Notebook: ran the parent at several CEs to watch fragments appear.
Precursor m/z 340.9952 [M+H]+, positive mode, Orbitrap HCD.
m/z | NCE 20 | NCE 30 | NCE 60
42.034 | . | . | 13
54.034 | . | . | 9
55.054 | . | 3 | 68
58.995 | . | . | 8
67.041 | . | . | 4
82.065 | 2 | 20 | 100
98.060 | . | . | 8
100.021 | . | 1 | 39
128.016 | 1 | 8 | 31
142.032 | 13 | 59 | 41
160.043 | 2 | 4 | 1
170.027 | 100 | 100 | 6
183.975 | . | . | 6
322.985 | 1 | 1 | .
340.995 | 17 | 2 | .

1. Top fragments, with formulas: 170.027 C7H8NO2S+; 142.032 C6H8NOS+; 128.016 C5H6NOS+; 100.021 C4H6NS+; 42.034 C2H4N+
2. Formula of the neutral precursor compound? C13H13BrN2O2S
3. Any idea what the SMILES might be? Cc1nc(SCC(=O)Nc2ccccc2Br)oc1C
